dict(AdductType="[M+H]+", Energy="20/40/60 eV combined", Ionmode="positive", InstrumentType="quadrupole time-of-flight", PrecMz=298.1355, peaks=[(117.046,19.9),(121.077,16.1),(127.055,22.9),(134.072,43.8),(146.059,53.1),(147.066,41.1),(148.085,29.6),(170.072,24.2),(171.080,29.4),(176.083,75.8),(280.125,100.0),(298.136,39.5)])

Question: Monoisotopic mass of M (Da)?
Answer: 297.1277
Question: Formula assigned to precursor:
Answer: C17H17FN3O+
Question: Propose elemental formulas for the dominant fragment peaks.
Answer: 280.125 C17H15FN3+, 176.083 C9H10N3O+, 146.059 C9H8NO+
Question: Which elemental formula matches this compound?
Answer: C17H16FN3O
Question: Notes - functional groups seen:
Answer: alcohol, aniline nitrogen, nitrile, benzene ring, pyridine, pyrrolidine, aryl fluoride
Question: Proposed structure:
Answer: Cc1ccnc(N2CC(O)CC2c2ccc(F)cc2)c1C#N
